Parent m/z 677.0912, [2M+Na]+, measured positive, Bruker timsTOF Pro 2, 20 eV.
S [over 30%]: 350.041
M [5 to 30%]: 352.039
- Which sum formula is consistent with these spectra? C13H14FN3O2S2
